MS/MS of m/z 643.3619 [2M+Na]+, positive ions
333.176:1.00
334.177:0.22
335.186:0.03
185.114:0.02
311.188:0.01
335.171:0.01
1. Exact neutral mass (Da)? 310.1857
2. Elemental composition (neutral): C17H24F2N2O
3. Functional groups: urea, benzene ring, aryl fluoride
4. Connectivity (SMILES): C1CCCC(N(CC)C(=O)NCCc2c(F)cccc2F)C1
5. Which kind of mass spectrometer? Bruker timsTOF Pro 2
6. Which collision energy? 60 eV
7. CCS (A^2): 250.0
